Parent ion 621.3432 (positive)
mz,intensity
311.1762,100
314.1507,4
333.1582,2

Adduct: [2M+H]+
Formula: C19H22N2O2
Fragments: 311.1762 C19H23N2O2+
Instrument: Bruker timsTOF Pro 2
Collision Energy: 20 eV
Ccs: 234.7
